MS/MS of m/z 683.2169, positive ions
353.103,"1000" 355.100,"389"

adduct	[2M+Na]+
formula	C18H19ClN2O2
instrument	Bruker timsTOF Pro 2
collision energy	40 eV
ccs	253.4
